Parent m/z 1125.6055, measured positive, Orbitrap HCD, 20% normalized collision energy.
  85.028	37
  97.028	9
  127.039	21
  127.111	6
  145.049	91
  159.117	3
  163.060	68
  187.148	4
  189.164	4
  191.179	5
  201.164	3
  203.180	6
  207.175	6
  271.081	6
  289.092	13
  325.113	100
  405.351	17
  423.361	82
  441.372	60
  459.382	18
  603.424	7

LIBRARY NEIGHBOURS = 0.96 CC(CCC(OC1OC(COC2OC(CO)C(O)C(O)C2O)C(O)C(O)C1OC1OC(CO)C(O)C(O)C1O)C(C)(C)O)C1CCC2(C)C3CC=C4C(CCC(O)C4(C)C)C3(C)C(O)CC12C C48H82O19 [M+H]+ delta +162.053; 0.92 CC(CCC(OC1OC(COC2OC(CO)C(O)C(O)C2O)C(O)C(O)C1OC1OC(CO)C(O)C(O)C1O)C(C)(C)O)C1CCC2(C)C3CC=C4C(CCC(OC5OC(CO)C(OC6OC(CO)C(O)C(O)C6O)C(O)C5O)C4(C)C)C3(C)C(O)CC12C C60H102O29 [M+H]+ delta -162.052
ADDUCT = [M+H]+
FORMULA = C54H92O24
RDBE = 9
CLASS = Lipids and lipid-like molecules / Steroids and steroid derivatives
NP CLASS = Terpenoids; Triterpenoids; Cucurbitane triterpenoids
GROUPS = alcohol, glycoside, steroid-type tetracycle
NAME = Siamenoside I
SMILES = CC(CCC(OC1OC(COC2OC(CO)C(O)C(O)C2O)C(O)C(O)C1OC1OC(CO)C(O)C(O)C1O)C(C)(C)O)C1CCC2(C)C3CC=C4C(CCC(OC5OC(CO)C(O)C(O)C5O)C4(C)C)C3(C)C(O)CC12C
MAIN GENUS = Siraitia
